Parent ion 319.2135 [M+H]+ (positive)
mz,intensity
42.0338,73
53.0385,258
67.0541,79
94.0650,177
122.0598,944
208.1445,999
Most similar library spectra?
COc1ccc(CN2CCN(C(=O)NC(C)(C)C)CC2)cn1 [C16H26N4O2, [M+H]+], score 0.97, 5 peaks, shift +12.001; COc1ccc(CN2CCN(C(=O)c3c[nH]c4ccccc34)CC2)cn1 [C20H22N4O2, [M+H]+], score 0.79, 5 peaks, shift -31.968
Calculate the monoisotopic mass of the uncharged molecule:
318.2056
What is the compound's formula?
C17H26N4O2
Rings/DBs:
7
What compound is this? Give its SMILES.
O=C(NC1CCCC1)N1CCN(Cc2ccc(OC)nc2)CC1
Compound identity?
N-CYCLOPENTYL-4-[(6-METHOXYPYRIDIN-3-YL)METHYL]PIPERAZINE-1-CARBOXAMIDE
MS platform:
Orbitrap ID-X, MSn scans merged into one pseudo-MS2
Which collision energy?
NCE 15/20/40/60 merged
